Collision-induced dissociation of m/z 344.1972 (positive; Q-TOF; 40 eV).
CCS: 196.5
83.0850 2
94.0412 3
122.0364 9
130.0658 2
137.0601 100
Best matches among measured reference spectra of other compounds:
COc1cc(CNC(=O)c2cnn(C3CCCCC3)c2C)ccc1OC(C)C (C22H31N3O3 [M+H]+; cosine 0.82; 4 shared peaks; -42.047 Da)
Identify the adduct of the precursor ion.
[M+H]+
Formula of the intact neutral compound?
C19H25N3O3
Top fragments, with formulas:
137.0601 C8H9O2+; 122.0364 C5H4N3O+; 94.0412 C4H4N3+
Detected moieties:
amide; methoxy; benzene ring; pyrazole
What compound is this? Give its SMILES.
O(C)c1cc(CNC(=O)Cn2cc(C)cn2)ccc1OC1CCCC1
